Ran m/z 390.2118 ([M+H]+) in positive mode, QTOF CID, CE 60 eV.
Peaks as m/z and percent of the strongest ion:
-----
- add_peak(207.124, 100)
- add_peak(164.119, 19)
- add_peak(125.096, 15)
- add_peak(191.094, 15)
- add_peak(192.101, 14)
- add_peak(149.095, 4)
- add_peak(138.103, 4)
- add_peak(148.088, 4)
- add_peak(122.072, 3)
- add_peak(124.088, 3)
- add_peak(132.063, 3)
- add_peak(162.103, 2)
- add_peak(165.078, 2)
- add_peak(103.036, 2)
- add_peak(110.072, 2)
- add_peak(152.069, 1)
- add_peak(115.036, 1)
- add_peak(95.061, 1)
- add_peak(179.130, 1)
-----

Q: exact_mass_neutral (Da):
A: 389.2039
Q: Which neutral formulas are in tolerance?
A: C17H26F3N5O2 (+1.7 ppm), C19H32FNO4S (+2.4 ppm), C20H33F2NS2 (+5.8 ppm), C15H25F6N5 (+8.0 ppm); 61 CHNOPSFCl formulas within 10 ppm
Q: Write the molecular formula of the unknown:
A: C17H26F3N5O2
Q: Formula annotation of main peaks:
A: 207.124 C10H15N4O+, 192.101 C11H14NO2+, 164.119 C9H14N3+
Q: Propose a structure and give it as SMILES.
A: COC1(C(F)(F)F)CCN(C(=O)NC2CCc3nnc(C(C)C)n3C2)CC1
